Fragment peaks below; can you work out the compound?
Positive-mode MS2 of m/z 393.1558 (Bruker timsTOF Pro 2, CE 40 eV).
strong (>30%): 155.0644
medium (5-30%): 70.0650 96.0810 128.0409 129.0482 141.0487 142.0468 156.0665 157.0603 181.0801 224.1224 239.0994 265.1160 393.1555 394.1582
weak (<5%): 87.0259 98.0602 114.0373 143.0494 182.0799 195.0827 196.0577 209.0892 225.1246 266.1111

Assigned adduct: [M+H]+. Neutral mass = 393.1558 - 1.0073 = 392.1485 Da.
Of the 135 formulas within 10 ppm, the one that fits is C19H22F2N4OS (+0.7 ppm, RDBE 10).
Fragment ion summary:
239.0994 C12H13F2N2O+, loss of C7H10N2S
209.0892 C11H11F2N2+, loss of C8H12N2OS
196.0577 C10H8F2NO+, loss of C9H15N3S
142.0468 C7H6F2N+, loss of C12H17N3OS
129.0482 C5H9N2S+, loss of C14H14F2N2O
98.0602 C5H8NO+, loss of C14H15F2N3S
96.0810 C6H10N+, loss of C13H13F2N3OS
70.0650 C4H8N+, loss of C15H15F2N3OS; pyrrolinium (proline/pyrrolidine immonium)
Product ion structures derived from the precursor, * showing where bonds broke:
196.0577 *C1CCN(c2c(F)cccc2F)C1=O
142.0468 *CN(*)c1c(F)cccc1F
129.0482 *N(*)c1nc(C)c(C)s1
Structure: Cc1nc(N2CCN(C3CCN(c4c(F)cccc4F)C3=O)CC2)sc1C (C19H22F2N4OS).
